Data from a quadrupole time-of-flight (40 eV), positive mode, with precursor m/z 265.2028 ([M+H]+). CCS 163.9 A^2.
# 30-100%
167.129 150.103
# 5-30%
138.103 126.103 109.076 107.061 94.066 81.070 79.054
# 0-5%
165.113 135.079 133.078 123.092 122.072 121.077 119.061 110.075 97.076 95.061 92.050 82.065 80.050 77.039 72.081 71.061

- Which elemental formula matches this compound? C14H24N4O
- What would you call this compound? [1-({[2-(dimethylamino)-6-methylpyrimidin-4-yl]methyl}amino)cyclopentyl]methanol
- Deduced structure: Cc1cc(CNC2(CO)CCCC2)nc(N(C)C)n1
